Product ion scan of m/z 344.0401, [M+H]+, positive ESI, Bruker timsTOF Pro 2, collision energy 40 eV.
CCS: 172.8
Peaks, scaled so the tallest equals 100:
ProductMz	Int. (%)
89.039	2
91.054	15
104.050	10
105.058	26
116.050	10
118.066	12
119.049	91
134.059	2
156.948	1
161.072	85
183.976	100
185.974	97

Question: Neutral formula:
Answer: C16H14BrN3O
Question: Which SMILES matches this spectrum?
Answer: Cc1ccccc1-c1nnc(CNc2ccc(Br)cc2)o1
